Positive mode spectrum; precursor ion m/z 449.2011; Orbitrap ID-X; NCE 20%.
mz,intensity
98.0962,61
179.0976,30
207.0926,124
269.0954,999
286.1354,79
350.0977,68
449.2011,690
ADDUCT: [M+H]+
FORMULA: C22H29FN4O3S
FRAGMENTS: 286.1354 C16H17FN3O+, 269.0954 C12H17N2O3S+, 207.0926 C11H12FN2O+
SMILES: S(=O)(=O)(c1cc(C(=O)N2CCN(c3ccccc3F)CC2)n(C)c1)N1CCC(C)CC1
NAME: 1-(2-FLUOROPHENYL)-4-{1-METHYL-4-[(4-METHYLPIPERIDIN-1-YL)SULFONYL]-1H-PYRROLE-2-CARBONYL}PIPERAZINE
